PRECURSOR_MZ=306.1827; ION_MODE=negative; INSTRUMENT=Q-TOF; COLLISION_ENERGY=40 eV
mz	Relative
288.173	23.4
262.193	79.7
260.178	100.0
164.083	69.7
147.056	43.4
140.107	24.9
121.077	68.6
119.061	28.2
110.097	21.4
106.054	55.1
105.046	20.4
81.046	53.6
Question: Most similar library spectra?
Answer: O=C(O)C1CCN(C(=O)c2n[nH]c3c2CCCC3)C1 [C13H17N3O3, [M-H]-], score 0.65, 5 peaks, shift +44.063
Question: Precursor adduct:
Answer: [M-H]-
Question: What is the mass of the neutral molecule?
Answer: 307.1896
Question: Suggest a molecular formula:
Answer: C16H25N3O3
Question: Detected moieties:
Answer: carboxylic acid; amide; imidazole
Question: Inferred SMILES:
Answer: CC(C)CC(CNC(=O)C1CC1c1cncn1C)CC(=O)O
